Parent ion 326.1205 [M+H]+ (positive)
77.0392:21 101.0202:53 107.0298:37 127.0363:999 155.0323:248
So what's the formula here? C16H17F2NO4
For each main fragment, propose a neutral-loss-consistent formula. 155.0323 C7H7O4+, 127.0363 C7H5F2+
Give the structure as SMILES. O=C(c1ccc(C(F)F)cc1)N1CC2COCCC2(C(=O)O)C1
Which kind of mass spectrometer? Bruker timsTOF Pro 2
Collision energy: 60 eV
Collision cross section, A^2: 174.5
